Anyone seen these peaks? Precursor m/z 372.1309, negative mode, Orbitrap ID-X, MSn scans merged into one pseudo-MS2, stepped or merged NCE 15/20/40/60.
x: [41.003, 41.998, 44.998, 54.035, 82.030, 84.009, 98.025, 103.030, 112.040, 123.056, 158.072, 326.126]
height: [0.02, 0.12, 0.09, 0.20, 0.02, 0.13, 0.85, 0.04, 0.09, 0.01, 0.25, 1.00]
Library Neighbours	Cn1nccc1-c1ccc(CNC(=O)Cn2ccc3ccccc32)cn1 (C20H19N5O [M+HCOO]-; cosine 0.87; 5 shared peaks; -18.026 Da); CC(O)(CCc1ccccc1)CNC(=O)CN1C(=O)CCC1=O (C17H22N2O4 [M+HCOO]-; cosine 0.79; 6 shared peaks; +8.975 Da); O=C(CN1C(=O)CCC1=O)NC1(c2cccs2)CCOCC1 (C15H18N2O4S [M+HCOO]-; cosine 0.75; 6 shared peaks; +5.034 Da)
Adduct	[M+HCOO]-
Candidate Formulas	C12H21F3N3O2P (+1.1 ppm), C11H18ClN9O (+1.3 ppm), C16H17N5O3 (-1.4 ppm), C11H17F4N5O2 (+2.6 ppm); 22 CHNOPSFCl formulas within 5 ppm
Formula	C16H17N5O3
Neutral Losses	CH2O2 (formic acid from the adduct) to 326.126
Diagnostic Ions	41.998 = cyanate
Rdbe	11
Smiles	Cn1nc(-c2cccnc2)cc1CNC(=O)CN1C(=O)CCC1=O
